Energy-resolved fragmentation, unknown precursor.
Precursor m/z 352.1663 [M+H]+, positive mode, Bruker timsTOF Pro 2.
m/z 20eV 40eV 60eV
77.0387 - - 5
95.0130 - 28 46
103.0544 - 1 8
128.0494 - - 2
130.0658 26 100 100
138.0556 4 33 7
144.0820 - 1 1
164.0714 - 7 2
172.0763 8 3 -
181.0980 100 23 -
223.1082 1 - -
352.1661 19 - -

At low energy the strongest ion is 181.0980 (C9H13N2O2+), but at high energy 130.0658 (C9H8N+) outgrows it.
Fragments: 181.0980 C9H13N2O2+; 138.0556 C7H8NO2+; 130.0658 C9H8N+; 95.0130 C5H3O2+
Formula: C20H21N3O3
Smiles: O=C(CCc1c[nH]c2ccccc12)N1CCN(C(=O)c2ccco2)CC1
